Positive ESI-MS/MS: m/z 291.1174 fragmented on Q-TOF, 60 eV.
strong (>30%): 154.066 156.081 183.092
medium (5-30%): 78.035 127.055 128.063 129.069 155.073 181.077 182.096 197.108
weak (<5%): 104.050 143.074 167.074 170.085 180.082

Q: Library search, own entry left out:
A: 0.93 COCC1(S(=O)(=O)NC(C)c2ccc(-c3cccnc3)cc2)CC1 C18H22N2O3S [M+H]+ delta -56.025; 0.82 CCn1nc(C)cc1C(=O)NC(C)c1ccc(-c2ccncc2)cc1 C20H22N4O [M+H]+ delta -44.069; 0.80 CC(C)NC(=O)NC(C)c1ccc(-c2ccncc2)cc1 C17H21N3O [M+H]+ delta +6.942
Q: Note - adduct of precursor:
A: [M+H]+
Q: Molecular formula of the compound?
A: C15H18N2O2S
Q: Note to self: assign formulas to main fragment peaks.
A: 183.092 C12H11N2+; 182.096 C13H12N+; 156.081 C11H10N+; 155.073 C11H9N+; 154.066 C11H8N+
Q: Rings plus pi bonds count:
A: 8
Q: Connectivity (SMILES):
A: CCS(=O)(=O)NC(C)c1ccc(-c2cccnc2)cc1
